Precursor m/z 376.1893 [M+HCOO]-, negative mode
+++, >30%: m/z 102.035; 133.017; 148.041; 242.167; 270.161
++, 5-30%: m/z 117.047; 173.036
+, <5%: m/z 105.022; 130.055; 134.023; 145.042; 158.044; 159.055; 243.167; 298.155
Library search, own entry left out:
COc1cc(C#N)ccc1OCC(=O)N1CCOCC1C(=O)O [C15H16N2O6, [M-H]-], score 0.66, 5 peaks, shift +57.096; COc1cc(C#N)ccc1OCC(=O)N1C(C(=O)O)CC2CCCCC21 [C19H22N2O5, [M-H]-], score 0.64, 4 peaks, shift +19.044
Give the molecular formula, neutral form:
C18H25N3O3
What's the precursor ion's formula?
C19H26N3O5-
Peak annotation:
242.167 C15H20N3-; 173.036 C9H5N2O2-; 148.041 C8H6NO2-; 133.017 C7H3NO2-; 130.055 C8H6N2-; 105.022 C6H3NO-; 102.035 C7H4N-
Detected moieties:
amide; methoxy; tertiary amine; nitrile; benzene ring; piperidine
Elucidated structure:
COc1cc(C#N)ccc1OCC(=O)NCCC1CCN(C)CC1
What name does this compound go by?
2-(4-cyano-2-methoxyphenoxy)-N-[2-(1-methylpiperidin-4-yl)ethyl]acetamide
Which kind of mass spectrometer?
Bruker timsTOF Pro 2
Energy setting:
40 eV
CCS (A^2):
188.0
